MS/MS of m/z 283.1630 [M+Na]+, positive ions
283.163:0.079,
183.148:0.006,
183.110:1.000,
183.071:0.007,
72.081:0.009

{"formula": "C12H24N2O4", "precursor_ion": "C12H24N2NaO4+", "smiles": "CON(C)C(=O)C(NC(=O)OC(C)(C)C)C(C)C", "instrument": "Orbitrap ID-X", "collision_energy": "merged NCE 20/30/60"}
